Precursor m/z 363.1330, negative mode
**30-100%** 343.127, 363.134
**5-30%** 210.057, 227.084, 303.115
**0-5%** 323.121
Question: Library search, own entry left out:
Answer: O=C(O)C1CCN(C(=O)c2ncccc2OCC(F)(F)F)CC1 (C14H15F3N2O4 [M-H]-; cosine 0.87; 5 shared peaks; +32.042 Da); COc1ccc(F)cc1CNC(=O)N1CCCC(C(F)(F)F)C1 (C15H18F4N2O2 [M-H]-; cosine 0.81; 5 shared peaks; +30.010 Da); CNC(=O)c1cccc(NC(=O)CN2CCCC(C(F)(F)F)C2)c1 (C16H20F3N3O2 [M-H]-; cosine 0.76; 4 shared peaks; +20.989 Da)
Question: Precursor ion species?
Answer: [M-H]-
Question: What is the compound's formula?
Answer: C19H19F3N2O2
Question: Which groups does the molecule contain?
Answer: amide, benzene ring, piperidine, trifluoromethyl
Question: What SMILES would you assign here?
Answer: O=C(NCC(=O)N1CCCC(C(F)(F)F)C1)c1ccc2ccccc2c1
Question: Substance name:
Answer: N-{2-oxo-2-[3-(trifluoromethyl)piperidin-1-yl]ethyl}naphthalene-2-carboxamide
Question: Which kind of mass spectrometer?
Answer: Bruker timsTOF Pro 2
Question: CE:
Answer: 20 eV
Question: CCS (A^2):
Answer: 184.6
